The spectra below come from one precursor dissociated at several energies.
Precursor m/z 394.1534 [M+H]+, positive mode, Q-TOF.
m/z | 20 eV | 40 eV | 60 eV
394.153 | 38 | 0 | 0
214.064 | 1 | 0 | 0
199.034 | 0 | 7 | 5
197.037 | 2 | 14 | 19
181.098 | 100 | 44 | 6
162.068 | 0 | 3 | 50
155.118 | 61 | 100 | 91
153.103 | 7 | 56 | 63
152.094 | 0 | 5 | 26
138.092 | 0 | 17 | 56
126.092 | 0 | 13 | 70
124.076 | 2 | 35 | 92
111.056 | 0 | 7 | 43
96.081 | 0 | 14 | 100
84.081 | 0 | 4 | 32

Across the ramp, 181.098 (C9H13N2O2+) is the base peak at the low end and 96.081 (C6H10N+) at the high end.
{"fragments": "197.037 C10H10ClO2+; 181.098 C9H13N2O2+; 155.118 C8H15N2O+; 153.103 C8H13N2O+; 138.092 C8H12NO+; 126.092 C7H12NO+; 124.076 C7H10NO+; 111.056 C5H7N2O+", "formula": "C19H24ClN3O4", "smiles": "CN1CC2C(CCCN2C(=O)NCCc2cc(Cl)c3c(c2)OCCO3)C1=O"}
